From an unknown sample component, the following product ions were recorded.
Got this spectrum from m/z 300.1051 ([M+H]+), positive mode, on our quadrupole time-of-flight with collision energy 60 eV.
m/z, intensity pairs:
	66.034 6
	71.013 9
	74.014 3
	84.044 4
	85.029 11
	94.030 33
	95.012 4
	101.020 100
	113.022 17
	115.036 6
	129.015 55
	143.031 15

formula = C14H15F2NO4
smiles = C(=O)(O)C1CC1C(=O)NC(C)COc1ccc(F)cc1F
